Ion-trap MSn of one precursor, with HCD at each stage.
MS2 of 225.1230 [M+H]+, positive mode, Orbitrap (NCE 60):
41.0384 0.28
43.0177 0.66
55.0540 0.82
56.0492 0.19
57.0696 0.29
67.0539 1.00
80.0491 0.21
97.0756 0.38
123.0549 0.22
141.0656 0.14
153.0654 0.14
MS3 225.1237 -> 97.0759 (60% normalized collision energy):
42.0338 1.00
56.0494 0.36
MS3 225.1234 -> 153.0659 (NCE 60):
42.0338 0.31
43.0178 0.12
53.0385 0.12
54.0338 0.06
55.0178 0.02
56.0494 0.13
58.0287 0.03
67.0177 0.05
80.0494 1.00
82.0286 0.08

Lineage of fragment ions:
C11H17N2O3+ -(C6H8O3)-> C5H9N2+
C11H17N2O3+ -(C4H8O)-> C7H9N2O2+
formula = C11H16N2O3
smiles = Cc1nn(C2CCOCC2)c(C)c1C(=O)O
